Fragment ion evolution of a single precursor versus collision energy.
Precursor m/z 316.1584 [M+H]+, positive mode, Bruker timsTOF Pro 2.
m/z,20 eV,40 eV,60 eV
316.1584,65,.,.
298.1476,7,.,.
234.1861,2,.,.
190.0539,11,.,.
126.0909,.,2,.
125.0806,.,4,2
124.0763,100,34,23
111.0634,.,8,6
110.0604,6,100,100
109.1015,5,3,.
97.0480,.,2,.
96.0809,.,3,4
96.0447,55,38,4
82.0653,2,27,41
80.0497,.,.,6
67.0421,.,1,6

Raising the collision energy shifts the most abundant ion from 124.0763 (C7H10NO+) to 110.0604 (C6H8NO+).
- From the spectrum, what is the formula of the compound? C15H25NO4S
- Assigned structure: CCc1noc(C)c1CS(=O)(=O)CC1(O)CCC(C)CC1
